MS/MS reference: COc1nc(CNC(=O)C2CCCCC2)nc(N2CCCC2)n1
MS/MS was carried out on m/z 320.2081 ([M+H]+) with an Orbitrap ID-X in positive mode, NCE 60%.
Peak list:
55.0542:73 69.0447:4 83.0854:98 97.0760:3 111.0917:35 136.0870:3 151.0615:7 166.0851:8 181.1086:25 194.1164:39 210.1351:100 302.1982:2
